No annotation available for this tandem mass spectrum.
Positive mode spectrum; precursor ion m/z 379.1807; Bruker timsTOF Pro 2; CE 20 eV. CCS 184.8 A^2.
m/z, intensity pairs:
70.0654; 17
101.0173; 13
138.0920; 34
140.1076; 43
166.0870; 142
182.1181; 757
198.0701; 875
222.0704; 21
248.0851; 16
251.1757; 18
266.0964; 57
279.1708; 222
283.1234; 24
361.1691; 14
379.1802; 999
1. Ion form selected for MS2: [M+H]+
2. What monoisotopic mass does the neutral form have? 378.1726
3. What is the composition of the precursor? C18H27N4O3S+
4. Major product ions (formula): 279.1708 C15H23N2O3+, 266.0964 C12H16N3O2S+, 198.0701 C8H12N3OS+, 182.1181 C10H16NO2+, 166.0870 C9H12NO2+, 140.1076 C8H14NO+, 138.0920 C8H12NO+
5. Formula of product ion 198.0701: C8H12N3OS+
6. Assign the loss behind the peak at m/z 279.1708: C3H4N2S
7. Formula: C18H26N4O3S
8. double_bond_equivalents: 8
9. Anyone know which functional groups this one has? amide, pyrrolidine, thiazole
10. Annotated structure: CC(CC(=O)N1CCCC1C(=O)Nc1nccs1)NC(=O)C1CCCC1
